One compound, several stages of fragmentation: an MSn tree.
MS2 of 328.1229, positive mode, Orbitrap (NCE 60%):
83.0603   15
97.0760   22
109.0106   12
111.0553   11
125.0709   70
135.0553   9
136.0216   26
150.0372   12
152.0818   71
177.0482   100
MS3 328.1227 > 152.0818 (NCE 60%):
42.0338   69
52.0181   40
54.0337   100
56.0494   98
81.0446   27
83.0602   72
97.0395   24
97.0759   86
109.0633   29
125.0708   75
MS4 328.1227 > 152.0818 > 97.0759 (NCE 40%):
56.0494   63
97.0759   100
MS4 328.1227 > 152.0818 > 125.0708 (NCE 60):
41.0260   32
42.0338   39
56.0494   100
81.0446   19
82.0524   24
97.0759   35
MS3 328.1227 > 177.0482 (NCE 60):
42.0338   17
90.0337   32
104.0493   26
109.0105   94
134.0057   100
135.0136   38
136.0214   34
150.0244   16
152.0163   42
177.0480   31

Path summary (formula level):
C16H18N5OS+ -(C9H8N2S)-> C7H10N3O+ -(C2HNO)-> C5H9N2+
C16H18N5OS+ -(C9H8N2S)-> C7H10N3O+ -(CHN)-> C6H9N2O+
C16H18N5OS+ -(C7H9N3O)-> C9H9N2S+
1. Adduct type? [M+H]+
2. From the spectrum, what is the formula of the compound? C16H17N5OS
3. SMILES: c1cnc(N2CCN(c3nsc4ccccc34)CC2)c(OC)n1
